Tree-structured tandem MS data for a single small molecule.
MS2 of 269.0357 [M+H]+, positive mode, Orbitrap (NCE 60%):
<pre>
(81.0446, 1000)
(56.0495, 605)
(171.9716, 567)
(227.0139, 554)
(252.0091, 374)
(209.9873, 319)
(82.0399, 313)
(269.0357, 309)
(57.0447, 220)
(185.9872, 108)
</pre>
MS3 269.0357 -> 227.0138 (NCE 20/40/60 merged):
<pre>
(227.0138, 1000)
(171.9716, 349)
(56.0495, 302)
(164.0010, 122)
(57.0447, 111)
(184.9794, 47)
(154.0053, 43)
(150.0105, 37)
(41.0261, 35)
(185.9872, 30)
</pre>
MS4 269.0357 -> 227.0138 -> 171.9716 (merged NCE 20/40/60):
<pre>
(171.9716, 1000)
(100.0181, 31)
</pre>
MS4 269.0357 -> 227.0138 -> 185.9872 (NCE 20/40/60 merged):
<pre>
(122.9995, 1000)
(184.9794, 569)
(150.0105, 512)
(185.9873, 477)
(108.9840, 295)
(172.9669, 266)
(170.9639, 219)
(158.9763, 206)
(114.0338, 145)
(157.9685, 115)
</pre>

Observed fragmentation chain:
C11H11Cl2N4+ -(CH2N2)-> C10H9Cl2N2+ -(C3H5N)-> C7H4Cl2N+
C11H11Cl2N4+ -(CH2N2)-> C10H9Cl2N2+ -(C2H3N)-> C8H6Cl2N+
Formula	C11H10Cl2N4
Class	Organoheterocyclic compounds > Diazines > Pyrimidines and pyrimidine derivatives
Smiles	CNc1cc(-c2cccc(Cl)c2Cl)nc(N)n1
